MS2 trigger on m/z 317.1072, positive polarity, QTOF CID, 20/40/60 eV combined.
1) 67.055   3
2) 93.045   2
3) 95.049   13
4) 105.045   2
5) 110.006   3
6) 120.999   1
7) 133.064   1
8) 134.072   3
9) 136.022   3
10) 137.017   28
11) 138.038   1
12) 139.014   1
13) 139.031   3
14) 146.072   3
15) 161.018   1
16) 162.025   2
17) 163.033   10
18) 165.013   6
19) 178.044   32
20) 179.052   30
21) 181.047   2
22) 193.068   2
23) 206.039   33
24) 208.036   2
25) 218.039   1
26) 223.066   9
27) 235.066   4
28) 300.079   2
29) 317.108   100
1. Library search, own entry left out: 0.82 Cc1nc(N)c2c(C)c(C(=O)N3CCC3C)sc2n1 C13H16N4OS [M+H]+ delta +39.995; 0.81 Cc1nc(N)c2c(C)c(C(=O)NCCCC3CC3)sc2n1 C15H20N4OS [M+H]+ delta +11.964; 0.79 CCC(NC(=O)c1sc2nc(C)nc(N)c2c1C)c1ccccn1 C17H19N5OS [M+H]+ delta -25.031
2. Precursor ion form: [M+H]+
3. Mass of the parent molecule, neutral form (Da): 316.0994
4. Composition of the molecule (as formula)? C15H16N4O2S
5. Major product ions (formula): 235.066 C10H11N4OS+, 223.066 C9H11N4OS+, 206.039 C9H8N3OS+, 178.044 C8H8N3S+, 163.033 C8H7N2S+, 95.049 C6H7O+, 67.055 C5H7+
6. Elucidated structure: c1(C)nc(N)c2c(C)c(C(=O)NCCc3ccco3)sc2n1
7. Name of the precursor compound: 4-amino-N-[2-(furan-2-yl)ethyl]-2,5-dimethylthieno[2,3-d]pyrimidine-6-carboxamide
